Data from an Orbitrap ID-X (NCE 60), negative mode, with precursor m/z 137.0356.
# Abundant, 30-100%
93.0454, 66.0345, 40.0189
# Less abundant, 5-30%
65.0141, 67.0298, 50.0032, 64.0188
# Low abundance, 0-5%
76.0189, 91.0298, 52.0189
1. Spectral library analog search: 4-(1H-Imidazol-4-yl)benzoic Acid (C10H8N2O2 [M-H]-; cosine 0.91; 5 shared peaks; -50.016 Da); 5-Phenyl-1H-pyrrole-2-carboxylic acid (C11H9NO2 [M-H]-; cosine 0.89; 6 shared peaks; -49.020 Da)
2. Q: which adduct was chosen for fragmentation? [M-H]-
3. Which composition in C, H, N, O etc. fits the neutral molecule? C6H6N2O2
4. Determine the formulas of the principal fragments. 93.0454 C5H5N2-; 91.0298 C5H3N2-; 76.0189 C5H2N-; 67.0298 C3H3N2-; 65.0141 C3HN2-; 52.0189 C3H2N-; 50.0032 C3N-
5. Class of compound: Organoheterocyclic compounds > Azoles > Imidazoles
6. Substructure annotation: carboxylic acid, imidazole
7. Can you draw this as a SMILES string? [nH]1cncc1C=CC(=O)O
8. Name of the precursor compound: urocanic acid
9. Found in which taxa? Homo sapiens
